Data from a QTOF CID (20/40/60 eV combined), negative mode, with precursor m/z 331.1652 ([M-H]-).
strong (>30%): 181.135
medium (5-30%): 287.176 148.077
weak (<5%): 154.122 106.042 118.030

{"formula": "C18H24N2O4", "smiles": "CC1CCN(CC(=O)N2CCOc3ccccc3C2C(=O)O)CC1", "name": "4-[2-(4-methylpiperidin-1-yl)acetyl]-2,3,4,5-tetrahydro-1,4-benzoxazepine-5-carboxylic acid"}
